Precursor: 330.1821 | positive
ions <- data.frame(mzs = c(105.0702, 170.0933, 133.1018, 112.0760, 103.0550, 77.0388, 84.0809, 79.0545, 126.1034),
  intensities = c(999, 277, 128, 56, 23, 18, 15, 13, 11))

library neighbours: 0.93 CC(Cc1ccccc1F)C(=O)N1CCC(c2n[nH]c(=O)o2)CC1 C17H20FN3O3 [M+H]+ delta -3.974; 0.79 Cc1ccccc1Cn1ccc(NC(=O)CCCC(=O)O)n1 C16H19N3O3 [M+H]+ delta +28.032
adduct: [M+H]+
candidate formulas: C9H25FN7O3P (+2.3 ppm), C18H23N3O3 (+2.7 ppm), C16H25F2N3S (+3.3 ppm), C14H29ClFNO4 (-6.4 ppm), C11H20FN9O2 (+7.4 ppm); 35 CHNOPSFCl formulas within 10 ppm
formula: C18H23N3O3
fragments: 170.0933 C7H12N3O2+; 133.1018 C10H13+; 112.0760 C6H10NO+; 105.0702 C8H9+
smiles: Cc1ccccc1CC(C)C(=O)N1CCC(c2n[nH]c(=O)o2)CC1
instrument: Bruker timsTOF Pro 2
collision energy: 40 eV
ccs: 177.8
